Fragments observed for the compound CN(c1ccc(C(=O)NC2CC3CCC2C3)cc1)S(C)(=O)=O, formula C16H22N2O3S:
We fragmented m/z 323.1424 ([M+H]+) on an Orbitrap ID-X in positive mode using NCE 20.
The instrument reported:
# mass/charge Relative
95.0854 0.21
150.1277 0.06
167.0814 0.06
229.0645 0.65
323.1422 1.00
